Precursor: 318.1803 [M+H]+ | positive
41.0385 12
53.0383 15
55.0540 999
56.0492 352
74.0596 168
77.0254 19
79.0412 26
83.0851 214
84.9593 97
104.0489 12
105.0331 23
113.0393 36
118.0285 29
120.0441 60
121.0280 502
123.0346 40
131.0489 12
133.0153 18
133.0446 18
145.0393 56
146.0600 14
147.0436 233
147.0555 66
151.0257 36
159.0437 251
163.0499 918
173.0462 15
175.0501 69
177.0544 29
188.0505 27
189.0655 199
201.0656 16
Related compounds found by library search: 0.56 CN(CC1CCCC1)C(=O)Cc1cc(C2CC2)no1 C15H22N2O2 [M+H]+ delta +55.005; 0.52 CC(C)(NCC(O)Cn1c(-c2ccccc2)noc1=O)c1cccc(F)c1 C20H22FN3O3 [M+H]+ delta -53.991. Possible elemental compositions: C12H24ClN7O (-0.2 ppm), C17H23N3O3 (-2.9 ppm), C8H25FN7O3P (-3.2 ppm), C9H25ClFN7O2 (-3.8 ppm); 12 CHNOPSFCl formulas within 5 ppm. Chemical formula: C17H23N3O3. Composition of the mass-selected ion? C17H24N3O3+. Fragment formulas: 163.0499 C8H7N2O2+; 56.0492 C3H6N+; 55.0540 C4H7+. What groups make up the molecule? alcohol, secondary amine, benzene ring. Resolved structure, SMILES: OC(CNC1CCCCC1)COc1ccc(-c2nnco2)cc1. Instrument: Orbitrap ID-X. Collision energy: 60% (normalized).
